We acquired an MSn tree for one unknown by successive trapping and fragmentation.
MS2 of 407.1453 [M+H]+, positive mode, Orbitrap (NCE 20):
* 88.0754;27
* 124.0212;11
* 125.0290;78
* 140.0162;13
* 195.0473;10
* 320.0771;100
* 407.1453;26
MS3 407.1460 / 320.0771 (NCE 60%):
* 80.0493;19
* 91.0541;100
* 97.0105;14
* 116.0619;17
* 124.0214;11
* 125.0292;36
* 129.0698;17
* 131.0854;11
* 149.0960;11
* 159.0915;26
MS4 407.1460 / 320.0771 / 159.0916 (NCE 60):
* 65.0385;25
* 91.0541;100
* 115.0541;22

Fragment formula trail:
C20H27N2O3S2+, minus C4H9NO gives C16H18NO2S2+
Question: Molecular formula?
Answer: C20H26N2O3S2
Question: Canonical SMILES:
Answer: C(NS(=O)(=O)c1ccc2c(c1)CCCC2)C(c1cccs1)N1CCOCC1
